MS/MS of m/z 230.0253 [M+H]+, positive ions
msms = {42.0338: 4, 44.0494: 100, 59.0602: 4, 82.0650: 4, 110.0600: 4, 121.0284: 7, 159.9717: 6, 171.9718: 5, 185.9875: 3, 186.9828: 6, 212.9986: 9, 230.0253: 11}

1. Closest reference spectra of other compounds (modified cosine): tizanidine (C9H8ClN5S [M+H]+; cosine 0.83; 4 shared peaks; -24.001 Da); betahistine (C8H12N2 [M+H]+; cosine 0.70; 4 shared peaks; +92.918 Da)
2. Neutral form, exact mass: 229.0174
3. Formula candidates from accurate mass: C7H7F4NOS (-1.9 ppm), C6H12ClNO4S (+2.0 ppm), C5H12NO5PS (+2.8 ppm), C9H9Cl2N3 (+2.9 ppm), C7H8ClN5S (-3.8 ppm); 11 CHNOPSFCl formulas within 5 ppm
4. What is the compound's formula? C9H9Cl2N3
5. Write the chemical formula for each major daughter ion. 212.9986 C9H7Cl2N2+; 159.9717 C6H4Cl2N+; 44.0494 C2H6N+
6. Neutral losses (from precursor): H3N (ammonia) to 212.9986
7. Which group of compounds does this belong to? Benzenoids > Benzene and substituted derivatives > Halobenzenes
8. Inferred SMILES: Clc1cccc(Cl)c1NC1=NCCN1
9. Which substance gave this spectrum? clonidine
10. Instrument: Orbitrap ID-X
11. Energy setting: NCE 60
